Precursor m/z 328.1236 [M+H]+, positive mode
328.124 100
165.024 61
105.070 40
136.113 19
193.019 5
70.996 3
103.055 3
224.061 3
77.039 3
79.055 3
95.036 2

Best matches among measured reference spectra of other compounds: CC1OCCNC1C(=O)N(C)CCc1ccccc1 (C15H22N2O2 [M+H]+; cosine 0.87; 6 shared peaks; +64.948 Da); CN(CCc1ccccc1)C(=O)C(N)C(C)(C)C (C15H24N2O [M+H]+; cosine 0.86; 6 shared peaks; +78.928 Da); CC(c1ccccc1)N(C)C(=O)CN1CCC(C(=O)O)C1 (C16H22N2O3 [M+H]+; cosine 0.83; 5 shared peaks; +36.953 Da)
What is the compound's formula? C16H17N5OS
Putative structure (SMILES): CN(CCc1ccccc1)C(=O)Cc1csc(-c2nnc[nH]2)n1
MS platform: Bruker timsTOF Pro 2
Energy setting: 20/40/60 eV combined
Collision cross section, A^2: 171.9
